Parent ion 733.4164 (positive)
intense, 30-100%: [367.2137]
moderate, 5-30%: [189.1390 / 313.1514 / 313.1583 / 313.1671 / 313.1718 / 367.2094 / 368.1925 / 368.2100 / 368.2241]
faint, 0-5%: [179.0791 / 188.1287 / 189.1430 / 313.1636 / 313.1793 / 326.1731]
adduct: [2M+H]+
formula: C21H26N4O2
rdbe: 11
groups: amide, aniline nitrogen, benzene ring, pyrazole
smiles: C1CN(CC2CC2)c2ccccc2N1C(=O)c1n[nH]c2c1CC(C)OC2C
instrument: Bruker timsTOF Pro 2
collision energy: 40 eV
ccs: 285.7
